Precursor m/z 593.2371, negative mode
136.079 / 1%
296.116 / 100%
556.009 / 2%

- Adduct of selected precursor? [2M-H]-
- Calc. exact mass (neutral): 297.1226
- Proposed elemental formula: C15H15N5O2
- Assign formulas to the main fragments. 296.116 C15H14N5O2-
- RDB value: 11
- Structure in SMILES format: O=C(NCCc1cccc(O)c1)Nc1nc2ccccn2n1
- Instrument: Bruker timsTOF Pro 2
- CE: 20 eV
- CCS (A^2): 220.9
